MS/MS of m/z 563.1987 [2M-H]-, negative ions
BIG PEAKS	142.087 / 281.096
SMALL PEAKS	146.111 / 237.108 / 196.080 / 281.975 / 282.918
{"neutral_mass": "282.1038", "formula": "C13H18N2O3S", "fragments": "281.096 C13H17N2O3S-, 142.087 C7H12NO2-", "smiles": "Cc1nc(CC(=O)N2CCC(C(=O)O)CC2C)cs1", "instrument": "Bruker timsTOF Pro 2", "collision_energy": "40 eV", "ccs": "234.6"}
